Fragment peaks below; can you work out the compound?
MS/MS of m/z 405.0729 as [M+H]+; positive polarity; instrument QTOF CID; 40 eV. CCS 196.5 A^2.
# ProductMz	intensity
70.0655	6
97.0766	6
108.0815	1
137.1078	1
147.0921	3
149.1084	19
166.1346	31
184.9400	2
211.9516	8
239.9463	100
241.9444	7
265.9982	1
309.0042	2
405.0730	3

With [M+H]+ as the ion type, we get M = 405.0729 - 1.0073 = 404.0656.
Allowing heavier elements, C18H18BrFN4O fits at +2.0 ppm (RDBE 11).
With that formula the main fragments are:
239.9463 C9H4BrFNO+, loss of C9H15N3
211.9516 C8H4BrFN+, loss of C10H15N3O
97.0766 C5H9N2+, loss of C13H10BrFN2O
70.0655 C4H8N+, loss of C14H11BrFN3O; pyrrolinium (proline/pyrrolidine immonium)
Substructures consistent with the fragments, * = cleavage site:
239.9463 *C(=O)c1cc2c(F)cc(Br)cc2[nH]1
211.9516 *c1cc2c(F)cc(Br)cc2[nH]1
97.0766 *c1cn(C)nc1C
70.0655 *C1CCCN1*
Solution: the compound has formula C18H18BrFN4O and SMILES Cc1nn(C)cc1C1CCCN1C(=O)c1cc2c(F)cc(Br)cc2[nH]1.
Positional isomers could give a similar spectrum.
